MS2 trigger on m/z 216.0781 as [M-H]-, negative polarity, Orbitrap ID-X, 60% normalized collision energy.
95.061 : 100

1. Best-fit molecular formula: C11H11N3O2
2. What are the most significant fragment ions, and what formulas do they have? 95.061 C5H7N2-
3. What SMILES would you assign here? Cc1cc(C)n(-c2ccc(C(=O)O)cn2)n1
